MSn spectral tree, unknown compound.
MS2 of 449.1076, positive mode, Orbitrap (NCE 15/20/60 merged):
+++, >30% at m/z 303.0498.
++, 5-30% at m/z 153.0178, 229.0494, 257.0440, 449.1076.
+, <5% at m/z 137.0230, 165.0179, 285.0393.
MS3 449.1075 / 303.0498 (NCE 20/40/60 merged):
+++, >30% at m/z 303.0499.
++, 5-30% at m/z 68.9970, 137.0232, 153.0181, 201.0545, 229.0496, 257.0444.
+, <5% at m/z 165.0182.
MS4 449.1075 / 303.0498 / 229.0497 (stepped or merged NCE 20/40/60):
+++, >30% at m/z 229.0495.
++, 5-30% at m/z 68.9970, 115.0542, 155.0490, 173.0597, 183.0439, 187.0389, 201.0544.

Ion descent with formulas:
C21H21O11+, minus C6H10O4 gives C15H11O7+
Q: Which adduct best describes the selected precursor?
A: [M+H]+
Q: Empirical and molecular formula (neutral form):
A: C21H20O11
Q: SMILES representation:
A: CC1OC(Oc2cc(O)c3c(=O)c(O)c(-c4ccc(O)c(O)c4)oc3c2)C(O)C(O)C1O
Q: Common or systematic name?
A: Vincetoxicoside B
Q: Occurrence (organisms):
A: Hypericum japonicum, Arabidopsis thaliana
